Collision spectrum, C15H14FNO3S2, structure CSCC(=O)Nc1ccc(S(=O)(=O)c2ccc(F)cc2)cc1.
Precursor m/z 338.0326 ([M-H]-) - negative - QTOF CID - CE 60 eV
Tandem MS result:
m/z = 91.0431; 95.0302; 107.0379; 111.0249; 118.0293; 131.0369; 155.0042; 158.9918; 186.0726; 250.0353; 290.0295
Int. = 67; 25; 100; 4; 12; 5; 35; 19; 12; 19; 2
assignment = C6H5N-; C6H4F-; -; -; C7H4NO-; C8H5NO-; C6H5NO2S-; C6H4FO2S-; -; C12H9FNO2S-; C14H9FNO3S-
